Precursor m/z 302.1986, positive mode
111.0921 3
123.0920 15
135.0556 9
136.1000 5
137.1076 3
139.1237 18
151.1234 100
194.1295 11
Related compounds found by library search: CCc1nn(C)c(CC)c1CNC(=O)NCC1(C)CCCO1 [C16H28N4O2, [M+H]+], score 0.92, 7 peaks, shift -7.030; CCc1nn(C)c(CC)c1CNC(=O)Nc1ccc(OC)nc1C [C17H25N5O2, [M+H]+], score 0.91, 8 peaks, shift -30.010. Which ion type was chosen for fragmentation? [M+H]+. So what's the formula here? C16H23N5O. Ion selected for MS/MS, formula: C16H24N5O+. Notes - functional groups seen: urea; pyridine; pyrazole. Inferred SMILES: CCc1nn(C)c(CC)c1CNC(=O)NCc1ccncc1. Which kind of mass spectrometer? Bruker timsTOF Pro 2. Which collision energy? 40 eV. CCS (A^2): 172.2.
